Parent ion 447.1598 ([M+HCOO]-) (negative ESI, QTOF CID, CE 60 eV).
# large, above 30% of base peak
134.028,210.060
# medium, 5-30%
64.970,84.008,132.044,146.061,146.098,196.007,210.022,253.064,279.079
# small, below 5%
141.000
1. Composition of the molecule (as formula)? C21H26N2O4S
2. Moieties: amide; alcohol; sulfonamide; benzene ring
3. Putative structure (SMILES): Cc1ccccc1CC(CO)NC(=O)c1cccc(S(=O)(=O)NCC2CC2)c1
4. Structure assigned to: 3-[(cyclopropylmethyl)sulfamoyl]-N-[1-hydroxy-3-(2-methylphenyl)propan-2-yl]benzamide
